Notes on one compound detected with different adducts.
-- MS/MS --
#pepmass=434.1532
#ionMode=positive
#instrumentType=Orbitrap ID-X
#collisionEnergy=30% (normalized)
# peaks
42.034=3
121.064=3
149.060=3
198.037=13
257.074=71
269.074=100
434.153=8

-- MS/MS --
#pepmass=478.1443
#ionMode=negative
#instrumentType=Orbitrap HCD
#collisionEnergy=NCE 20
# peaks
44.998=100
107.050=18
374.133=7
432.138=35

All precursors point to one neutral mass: 433.1459 from 434.1532 as [M+H]+, 433.1461 from 478.1443 as [M+HCOO]-.
1. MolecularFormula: C24H23N3O3S
2. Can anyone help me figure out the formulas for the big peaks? from the [M+H]+ precursor, 269.074 C15H13N2OS+, 257.074 C14H13N2OS+, 198.037 C12H8NS+
3. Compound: N-[(6-ETHYL-5-OXO-5,6-DIHYDROPYRIDO[2,3-B][1,5]BENZOTHIAZEPIN-9-YL)METHYL]-2-(3-METHYLPHENOXY)ACETAMIDE
4. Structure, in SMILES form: CCN1C(=O)c2cccnc2Sc2cc(CNC(=O)COc3cccc(C)c3)ccc21
